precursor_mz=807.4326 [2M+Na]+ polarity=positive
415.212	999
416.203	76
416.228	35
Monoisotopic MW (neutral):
392.2212
Which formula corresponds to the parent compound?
C23H28N4O2
Functional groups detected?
amide; tertiary amine; benzene ring; pyrazole
Deduced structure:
Cc1ccc(CN(C)CCC(=O)Nc2c(C)n(C)n(-c3ccccc3)c2=O)cc1
Instrument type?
Bruker timsTOF Pro 2
Collision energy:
20 eV
Collision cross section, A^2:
280.7
